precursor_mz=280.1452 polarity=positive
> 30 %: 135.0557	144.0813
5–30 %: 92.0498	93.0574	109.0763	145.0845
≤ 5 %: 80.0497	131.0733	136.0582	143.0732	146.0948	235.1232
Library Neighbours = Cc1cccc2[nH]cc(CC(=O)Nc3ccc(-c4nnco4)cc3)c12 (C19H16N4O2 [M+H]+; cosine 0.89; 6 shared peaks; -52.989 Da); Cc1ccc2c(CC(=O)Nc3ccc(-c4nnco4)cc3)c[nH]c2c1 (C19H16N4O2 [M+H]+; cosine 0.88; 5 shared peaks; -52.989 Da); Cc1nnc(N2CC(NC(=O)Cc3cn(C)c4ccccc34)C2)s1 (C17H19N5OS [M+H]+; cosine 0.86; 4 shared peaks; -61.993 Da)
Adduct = [M+H]+
Formula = C17H17N3O
Groups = amide; benzene ring; pyridine; indole
Smiles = Cc1cccc2c(CC(=O)NCc3cccnc3)c[nH]c12
Instrument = Bruker timsTOF Pro 2
Collision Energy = 40 eV
Ccs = 161.0
